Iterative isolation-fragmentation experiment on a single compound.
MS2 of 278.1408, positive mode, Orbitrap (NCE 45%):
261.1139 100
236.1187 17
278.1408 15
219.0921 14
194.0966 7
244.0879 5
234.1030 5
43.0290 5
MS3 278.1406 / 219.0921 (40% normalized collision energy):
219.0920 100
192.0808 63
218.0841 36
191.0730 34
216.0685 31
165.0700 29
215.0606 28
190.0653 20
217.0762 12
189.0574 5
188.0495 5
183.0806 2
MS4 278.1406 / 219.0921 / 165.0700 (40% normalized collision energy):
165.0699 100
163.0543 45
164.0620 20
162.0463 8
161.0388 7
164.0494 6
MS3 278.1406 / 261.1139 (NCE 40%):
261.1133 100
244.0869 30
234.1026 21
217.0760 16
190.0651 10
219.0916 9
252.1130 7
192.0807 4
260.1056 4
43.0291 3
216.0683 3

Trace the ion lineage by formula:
C16H16N5+, minus CH5N3 gives C15H11N2+, minus C2H2N2 gives C13H9+
C16H16N5+, minus H3N gives C16H13N4+
Question: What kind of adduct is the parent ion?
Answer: [M+H]+
Question: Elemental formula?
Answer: C16H15N5
Question: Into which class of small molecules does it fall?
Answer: Indoles and derivatives / Indoles
Question: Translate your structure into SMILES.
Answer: [nH]1c(-c2ccc(C(=N)N)cc2)cc2ccc(C(=N)N)cc12
Question: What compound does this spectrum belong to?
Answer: dapi
